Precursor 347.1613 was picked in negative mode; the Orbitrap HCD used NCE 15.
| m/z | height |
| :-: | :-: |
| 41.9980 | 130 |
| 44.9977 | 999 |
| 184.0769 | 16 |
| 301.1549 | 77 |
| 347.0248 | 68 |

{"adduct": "[M+HCOO]-", "neutral_mass": "302.1630", "formula": "C17H22N2O3", "fragments": "301.1549 C17H21N2O3-; 44.9977 CHO2-; 41.9980 CNO-", "neutral_losses": "CH2O2 (formic acid from the adduct) to 301.1549", "diagnostic_ions": "41.9980 = cyanate", "smiles": "CC1(O)CC(NC(=O)OC(C)(C)C)(c2ccc(C#N)cc2)C1"}
